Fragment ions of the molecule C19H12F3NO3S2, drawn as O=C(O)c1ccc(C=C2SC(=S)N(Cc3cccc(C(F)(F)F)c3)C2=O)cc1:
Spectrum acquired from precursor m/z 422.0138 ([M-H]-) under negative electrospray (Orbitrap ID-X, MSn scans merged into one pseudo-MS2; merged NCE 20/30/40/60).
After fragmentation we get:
57.9753 (100), 80.9803 (8), 101.0395 (12), 120.0038 (7), 130.9960 (5), 133.0116 (6), 134.9909 (2), 135.0272 (11), 161.0065 (8), 163.9758 (87), 176.9836 (10), 179.0168 (9), 190.9863 (2), 204.9958 (3), 218.9810 (73), 302.0787 (9), 378.0224 (87), 422.0120 (23)
